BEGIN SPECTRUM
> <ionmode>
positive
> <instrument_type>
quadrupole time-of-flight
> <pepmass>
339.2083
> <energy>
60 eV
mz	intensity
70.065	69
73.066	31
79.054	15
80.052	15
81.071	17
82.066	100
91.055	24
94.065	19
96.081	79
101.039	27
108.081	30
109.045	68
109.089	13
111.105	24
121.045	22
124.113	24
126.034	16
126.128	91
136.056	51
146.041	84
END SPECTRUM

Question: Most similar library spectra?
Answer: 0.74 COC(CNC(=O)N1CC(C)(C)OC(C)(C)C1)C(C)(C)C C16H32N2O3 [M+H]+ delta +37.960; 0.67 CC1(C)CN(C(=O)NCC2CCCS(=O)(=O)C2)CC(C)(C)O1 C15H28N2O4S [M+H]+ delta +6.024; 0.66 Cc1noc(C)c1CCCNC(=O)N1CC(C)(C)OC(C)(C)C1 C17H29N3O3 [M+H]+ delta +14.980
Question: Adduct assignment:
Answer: [M+H]+
Question: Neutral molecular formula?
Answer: C18H27FN2O3
Question: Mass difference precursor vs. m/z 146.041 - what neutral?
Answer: C9H23NO3
Question: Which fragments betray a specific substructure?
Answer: 109.045 = fluorobenzyl; 91.055 = benzyl/tropylium
Question: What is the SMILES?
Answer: COC(CNC(=O)N1CC(C)(C)OC(C)(C)C1)c1ccc(F)cc1
